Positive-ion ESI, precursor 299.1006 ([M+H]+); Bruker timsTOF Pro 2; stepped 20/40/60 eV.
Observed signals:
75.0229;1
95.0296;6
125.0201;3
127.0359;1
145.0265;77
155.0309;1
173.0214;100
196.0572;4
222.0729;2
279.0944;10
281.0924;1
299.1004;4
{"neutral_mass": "298.0929", "formula": "C14H13F3N2O2", "rdbe": "8", "smiles": "Cc1noc(C)c1N(C)C(=O)c1ccccc1C(F)(F)F", "name": "N-(3,5-dimethyl-1,2-oxazol-4-yl)-N-methyl-2-(trifluoromethyl)benzamide"}
